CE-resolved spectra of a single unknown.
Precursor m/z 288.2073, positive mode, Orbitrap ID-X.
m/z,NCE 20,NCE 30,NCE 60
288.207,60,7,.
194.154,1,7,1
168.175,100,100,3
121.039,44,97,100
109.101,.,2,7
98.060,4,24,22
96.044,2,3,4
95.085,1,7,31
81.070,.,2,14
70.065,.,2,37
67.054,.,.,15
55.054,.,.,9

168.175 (C11H22N+) is most intense at low collision energy but is overtaken by 121.039 (C6H5N2O+) at high collision energy.
{"adduct": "[M+H]+", "fragments": "168.175 C11H22N+; 121.039 C6H5N2O+; 98.060 C5H8NO+; 95.085 C7H11+; 81.070 C6H9+; 70.065 C4H8N+; 67.054 C5H7+", "formula": "C17H25N3O", "smiles": "O=C(Nc1ccncc1)N1CCCC1CC1CCCCC1"}
